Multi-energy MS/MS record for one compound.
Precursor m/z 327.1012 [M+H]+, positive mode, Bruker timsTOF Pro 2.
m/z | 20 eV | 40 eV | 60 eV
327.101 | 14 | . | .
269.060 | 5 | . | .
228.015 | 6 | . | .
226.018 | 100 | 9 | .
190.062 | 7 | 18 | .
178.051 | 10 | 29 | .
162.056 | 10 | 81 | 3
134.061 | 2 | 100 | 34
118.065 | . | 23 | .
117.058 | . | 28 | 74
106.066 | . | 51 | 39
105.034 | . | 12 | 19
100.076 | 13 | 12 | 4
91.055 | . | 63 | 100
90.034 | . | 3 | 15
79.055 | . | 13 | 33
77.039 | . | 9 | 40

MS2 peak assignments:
226.018 C9H8NO4S+, 162.056 C9H8NO2+, 134.061 C8H8NO+, 118.065 C8H8N+, 117.058 C8H7N+, 106.066 C7H8N+, 100.076 C5H10NO+, 90.034 C6H4N+
Neutral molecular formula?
C14H18N2O5S
Identify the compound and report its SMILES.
c1(S(=O)(=O)N2CCOCC2C)ccc(N2CCOC2=O)cc1
